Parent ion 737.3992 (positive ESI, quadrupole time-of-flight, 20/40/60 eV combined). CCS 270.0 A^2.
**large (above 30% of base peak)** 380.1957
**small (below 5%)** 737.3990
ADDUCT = [2M+Na]+
NEUTRAL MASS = 357.2052
FORMULA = C20H27N3O3
